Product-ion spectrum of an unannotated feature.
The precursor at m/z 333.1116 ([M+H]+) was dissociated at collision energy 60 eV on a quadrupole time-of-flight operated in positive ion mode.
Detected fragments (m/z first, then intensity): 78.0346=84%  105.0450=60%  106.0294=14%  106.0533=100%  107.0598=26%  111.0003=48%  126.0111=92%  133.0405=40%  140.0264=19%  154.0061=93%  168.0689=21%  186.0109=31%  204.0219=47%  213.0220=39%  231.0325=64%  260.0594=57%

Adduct [M+H]+ -> M = 333.1116 - 1.0073 = 332.1043 Da
formula_candidates=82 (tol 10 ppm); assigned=C16H17ClN4O2; error=+1.0 ppm; rdbe=10
What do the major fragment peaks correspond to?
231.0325 C12H8ClN2O+, loss of C4H10N2O
154.0061 C7H5ClNO+, loss of C9H13N3O
126.0111 C6H5ClN+, loss of C10H13N3O2
106.0533 C6H6N2+, loss of C10H12ClN2O2
78.0346 C5H4N+, loss of C11H14ClN3O2
Pretty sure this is CCNC(=O)CNc1ccc(C(=O)Nc2cccc(Cl)c2)cn1 - formula checks out as C16H17ClN4O2.
